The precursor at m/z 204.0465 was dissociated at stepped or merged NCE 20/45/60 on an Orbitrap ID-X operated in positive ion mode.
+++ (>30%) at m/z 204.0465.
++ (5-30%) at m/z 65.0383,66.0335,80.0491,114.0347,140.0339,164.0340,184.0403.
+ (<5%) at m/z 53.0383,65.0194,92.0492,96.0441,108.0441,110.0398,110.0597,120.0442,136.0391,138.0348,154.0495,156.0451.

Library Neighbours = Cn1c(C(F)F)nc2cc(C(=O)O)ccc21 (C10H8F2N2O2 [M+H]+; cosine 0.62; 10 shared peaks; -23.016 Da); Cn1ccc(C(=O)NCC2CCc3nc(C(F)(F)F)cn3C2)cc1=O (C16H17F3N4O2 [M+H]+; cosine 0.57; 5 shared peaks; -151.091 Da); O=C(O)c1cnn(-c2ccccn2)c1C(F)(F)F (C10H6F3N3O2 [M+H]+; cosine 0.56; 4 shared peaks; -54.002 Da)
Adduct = [M+H]+
Neutral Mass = 203.0394
Formula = C8H7F2NO3
Fragments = 184.0403 C8H7FNO3+, 164.0340 C8H6NO3+, 140.0339 C6H6NO3+, 110.0597 C6H8NO+, 108.0441 C6H6NO+, 80.0491 C5H6N+, 66.0335 C4H4N+, 65.0194 C2H3F2+
Smiles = O=C(O)c1ccn(CC(F)F)c(=O)c1
